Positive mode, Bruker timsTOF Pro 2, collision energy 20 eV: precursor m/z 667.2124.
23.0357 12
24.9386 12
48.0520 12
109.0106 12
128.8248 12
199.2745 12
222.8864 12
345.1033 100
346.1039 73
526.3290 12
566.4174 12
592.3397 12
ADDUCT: [2M+Na]+
FORMULA: C14H18N4O3S
RDBE: 8
SMILES: Cc1cccc(NS(=O)(=O)c2cnn(C3CCOCC3)c2)n1
